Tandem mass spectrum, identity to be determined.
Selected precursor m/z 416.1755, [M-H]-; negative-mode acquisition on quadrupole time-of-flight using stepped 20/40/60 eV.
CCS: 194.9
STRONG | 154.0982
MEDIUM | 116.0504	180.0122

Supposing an [M-H]- ion, M works out to 416.1755 + 1.0073 = 417.1828 Da.
118 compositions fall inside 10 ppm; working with C20H27N5O3S (-1.6 ppm; RDBE 10).
Fragment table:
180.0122 C8H6NO2S-, loss of C12H20N4O
154.0982 C7H12N3O-, loss of C13H14N2O2S
116.0504 C8H6N-, loss of C12H20N4O3S
Fragment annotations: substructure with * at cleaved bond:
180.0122 *S(=O)(=O)c1cc(C#N)ccc1C
154.0982 *c1noc(CN(CC)CC)n1
116.0504 *c1cc(C#N)ccc1C
The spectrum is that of 5-cyano-N-(1-{5-[(diethylamino)methyl]-1,2,4-oxadiazol-3-yl}cyclopentyl)-2-methylbenzene-1-sulfonamide, C20H27N5O3S, SMILES CCN(CC)Cc1nc(C2(NS(=O)(=O)c3cc(C#N)ccc3C)CCCC2)no1.
